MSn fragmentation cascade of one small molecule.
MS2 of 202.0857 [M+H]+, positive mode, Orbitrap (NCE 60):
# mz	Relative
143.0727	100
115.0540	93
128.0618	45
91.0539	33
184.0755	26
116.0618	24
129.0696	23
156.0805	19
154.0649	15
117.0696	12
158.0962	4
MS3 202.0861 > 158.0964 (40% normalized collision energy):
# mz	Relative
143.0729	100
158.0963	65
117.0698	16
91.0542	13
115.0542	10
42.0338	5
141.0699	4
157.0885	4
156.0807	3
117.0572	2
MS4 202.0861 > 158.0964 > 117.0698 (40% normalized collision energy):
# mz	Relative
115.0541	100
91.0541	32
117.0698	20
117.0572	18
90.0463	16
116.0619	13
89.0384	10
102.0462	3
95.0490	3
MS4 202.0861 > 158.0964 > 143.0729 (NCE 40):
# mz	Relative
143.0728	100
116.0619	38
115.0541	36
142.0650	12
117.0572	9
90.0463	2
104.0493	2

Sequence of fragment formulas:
C12H12NO2+ -(CO2)-> C11H12N+ -(C2H3N)-> C9H9+
C12H12NO2+ -(CO2)-> C11H12N+ -(CH3)-> C10H9N+
1. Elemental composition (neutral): C12H11NO2
2. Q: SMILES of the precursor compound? Cn1ccc(C(=O)O)c1-c1ccccc1
